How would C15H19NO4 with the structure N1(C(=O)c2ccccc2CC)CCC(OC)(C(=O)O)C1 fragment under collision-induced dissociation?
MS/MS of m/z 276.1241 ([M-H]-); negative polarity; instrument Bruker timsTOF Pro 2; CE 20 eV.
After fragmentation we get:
Peak m/z	Intensity	Ion
232.1348	1000	C14H18NO2-
276.1255	662	C15H18NO4-
148.0771	357	C9H10NO-
200.1087	82	C13H14NO-
